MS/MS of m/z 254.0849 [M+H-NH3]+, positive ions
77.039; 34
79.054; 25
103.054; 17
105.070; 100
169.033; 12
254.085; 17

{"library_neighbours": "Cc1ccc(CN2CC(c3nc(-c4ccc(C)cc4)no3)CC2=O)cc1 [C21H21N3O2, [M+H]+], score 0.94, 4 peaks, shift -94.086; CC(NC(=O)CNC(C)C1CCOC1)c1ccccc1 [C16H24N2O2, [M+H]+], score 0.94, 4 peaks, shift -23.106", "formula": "C12H18N2O3S", "fragments": "105.070 C8H9+; 103.054 C8H7+; 77.039 C6H5+", "rdbe": "5", "groups": "amide; sulfonamide; benzene ring", "smiles": "Cc1ccc(C)c(S(=O)(=O)NCCCC(N)=O)c1", "instrument": "Bruker timsTOF Pro 2", "collision_energy": "20/40/60 eV combined", "ccs": "148.7"}
